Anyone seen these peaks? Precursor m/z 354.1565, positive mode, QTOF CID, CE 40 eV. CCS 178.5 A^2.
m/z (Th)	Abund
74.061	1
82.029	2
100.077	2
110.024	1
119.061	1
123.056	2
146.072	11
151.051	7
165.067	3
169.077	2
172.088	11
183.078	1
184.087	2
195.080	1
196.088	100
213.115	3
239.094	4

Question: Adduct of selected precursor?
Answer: [M+H]+
Question: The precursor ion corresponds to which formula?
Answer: C18H20N5O3+
Question: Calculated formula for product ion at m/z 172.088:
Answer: C10H10N3+
Question: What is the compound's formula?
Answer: C18H19N5O3
Question: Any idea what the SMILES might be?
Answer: COC1CC(c2nc(-c3cccnc3)c[nH]2)N(C(=O)Cc2ccon2)C1
